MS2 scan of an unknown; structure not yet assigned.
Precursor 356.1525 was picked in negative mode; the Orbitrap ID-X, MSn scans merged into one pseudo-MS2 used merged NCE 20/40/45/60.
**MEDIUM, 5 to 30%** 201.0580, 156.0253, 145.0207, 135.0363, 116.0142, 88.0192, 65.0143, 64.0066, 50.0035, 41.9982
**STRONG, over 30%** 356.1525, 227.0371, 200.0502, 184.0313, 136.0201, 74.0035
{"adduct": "[M-H]-", "neutral_mass": "357.1601", "precursor_ion": "C18H19FN5O2-", "fragments": "227.0371 C11H4FN4O-, 201.0580 C10H6FN4-, 184.0313 C10H3FN3-, 65.0143 C3HN2-, 64.0066 C3N2-, 50.0035 C3N-, 41.9982 CNO-", "diagnostic_ions": "41.9982 = cyanate", "formula": "C18H20FN5O2", "rdbe": "11", "groups": "alcohol, nitrile, urea, benzene ring, piperidine, pyrazole, aryl fluoride", "smiles": "N#Cc1c(F)cccc1-n1ccc(NC(=O)N2CCC(CCO)CC2)n1"}
